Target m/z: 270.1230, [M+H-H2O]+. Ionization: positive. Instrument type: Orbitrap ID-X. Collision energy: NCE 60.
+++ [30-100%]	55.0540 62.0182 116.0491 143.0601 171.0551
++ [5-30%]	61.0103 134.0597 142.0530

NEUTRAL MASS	287.1270
FORMULA	C15H17N3O3
FRAGMENTS	171.0551 C10H7N2O+; 143.0601 C9H7N2+; 55.0540 C4H7+
SMILES	CC(NC(=O)c1ccc(-n2cccn2)cc1)C(C)C(=O)O
NAME	2-methyl-3-{[4-(1H-pyrazol-1-yl)phenyl]formamido}butanoic acid
